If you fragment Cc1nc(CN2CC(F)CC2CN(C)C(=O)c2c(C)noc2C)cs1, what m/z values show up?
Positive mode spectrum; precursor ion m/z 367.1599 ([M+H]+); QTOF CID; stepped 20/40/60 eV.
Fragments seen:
# Big peaks, 30-100%
112.0218 [C5H6NS+], 367.1606 [C17H24FN4O2S+]
# Mid-size peaks, 5-30%
70.9952, 82.0289 [C4H4NO+], 124.0394 [C6H6NO2+], 193.0795 [C10H13N2S+], 213.0860 [C10H14FN2S+]
# Small peaks, 0-5%
80.0496 [C5H6N+], 100.0216 [C4H6NS+], 114.0179, 347.1536 [C17H23N4O2S+]
